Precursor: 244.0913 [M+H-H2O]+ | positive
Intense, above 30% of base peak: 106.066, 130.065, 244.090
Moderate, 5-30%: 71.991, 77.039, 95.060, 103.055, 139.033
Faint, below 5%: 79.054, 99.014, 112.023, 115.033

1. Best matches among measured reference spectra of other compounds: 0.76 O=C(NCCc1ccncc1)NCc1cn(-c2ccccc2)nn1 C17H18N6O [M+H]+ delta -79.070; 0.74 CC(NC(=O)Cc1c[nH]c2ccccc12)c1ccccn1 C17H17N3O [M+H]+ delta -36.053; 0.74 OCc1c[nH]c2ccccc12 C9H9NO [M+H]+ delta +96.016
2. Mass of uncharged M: 261.0936
3. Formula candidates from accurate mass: C10H13F6N (-2.4 ppm), C18H12FN (-3.0 ppm), C13H15N3OS (+3.8 ppm), C9H15N3O6 (-5.7 ppm), C8H15F4N3S (+8.8 ppm); 23 CHNOPSFCl formulas within 10 ppm
4. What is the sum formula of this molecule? C13H15N3OS
5. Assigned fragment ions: 130.065 C9H8N+; 112.023 C5H6NS+; 106.066 C7H8N+; 99.014 C4H5NS+; 77.039 C6H5+
6. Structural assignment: CC(=O)Nc1ccccc1CNc1ncc(C)s1
7. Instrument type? Bruker timsTOF Pro 2
8. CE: 20/40/60 eV combined
9. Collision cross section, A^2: 150.3
